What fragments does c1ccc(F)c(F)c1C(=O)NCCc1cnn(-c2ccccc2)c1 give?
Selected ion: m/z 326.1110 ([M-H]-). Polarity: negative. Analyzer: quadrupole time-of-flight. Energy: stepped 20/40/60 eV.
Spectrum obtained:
93.0147 / 423
113.0211 / 1000
212.0838 / 215
Ion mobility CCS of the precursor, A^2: 176.3
